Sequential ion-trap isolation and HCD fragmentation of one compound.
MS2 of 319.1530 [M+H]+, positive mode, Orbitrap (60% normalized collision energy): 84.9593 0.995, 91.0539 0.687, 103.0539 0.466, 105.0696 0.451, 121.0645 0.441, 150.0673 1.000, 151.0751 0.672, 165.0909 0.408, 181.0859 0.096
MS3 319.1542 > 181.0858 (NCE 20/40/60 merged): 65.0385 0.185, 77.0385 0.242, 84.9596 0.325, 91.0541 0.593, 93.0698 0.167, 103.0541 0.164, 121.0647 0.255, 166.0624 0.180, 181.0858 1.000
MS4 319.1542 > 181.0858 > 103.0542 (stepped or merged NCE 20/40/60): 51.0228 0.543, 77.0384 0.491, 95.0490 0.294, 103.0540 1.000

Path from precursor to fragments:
C18H23O5+ -(C8H10O2)-> C10H13O3+ -(C2H6O3)-> C8H7+
Q: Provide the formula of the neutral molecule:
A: C18H22O5
Q: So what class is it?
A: Phenylpropanoids and polyketides > Stilbenes
Q: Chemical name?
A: Chrysotoxine
Q: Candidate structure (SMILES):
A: COc1ccc(CCc2cc(OC)c(O)c(OC)c2)cc1OC
Q: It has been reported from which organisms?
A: Dendrobium nobile, Dendrobium chryseum, Dendrobium chrysanthum, Dendrobium capillipes
